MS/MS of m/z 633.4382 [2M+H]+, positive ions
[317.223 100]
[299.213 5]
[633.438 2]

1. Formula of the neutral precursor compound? C19H28N2O2
2. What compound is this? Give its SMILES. CC1(CNC(=O)NCC2CCCC(O)C2)Cc2ccccc2C1
3. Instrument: Bruker timsTOF Pro 2
4. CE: 20 eV
5. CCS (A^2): 255.3
